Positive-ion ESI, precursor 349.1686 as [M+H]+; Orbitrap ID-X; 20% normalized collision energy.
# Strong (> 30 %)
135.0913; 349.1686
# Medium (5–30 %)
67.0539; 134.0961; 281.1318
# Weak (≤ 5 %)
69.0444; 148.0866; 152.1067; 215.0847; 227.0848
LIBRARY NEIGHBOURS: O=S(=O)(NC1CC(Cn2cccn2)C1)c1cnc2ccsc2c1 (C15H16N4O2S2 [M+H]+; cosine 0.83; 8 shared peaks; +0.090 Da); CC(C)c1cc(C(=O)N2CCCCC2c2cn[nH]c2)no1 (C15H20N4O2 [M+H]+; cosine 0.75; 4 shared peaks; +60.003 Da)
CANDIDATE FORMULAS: C16H28O6S (+1.9 ppm), C17H24N4O2S (-1.9 ppm), C10H27ClFN6O2P (+2.2 ppm), C19H25ClN2O2 (+2.5 ppm); 28 CHNOPSFCl formulas within 5 ppm
FORMULA: C17H24N4O2S
FRAGMENTS: 281.1318 C14H21N2O2S+; 135.0913 C8H11N2+; 134.0961 C9H12N+
SMILES: Cc1ccc(S(=O)(=O)NC2CC(Cn3cccn3)C2)cc1N(C)C
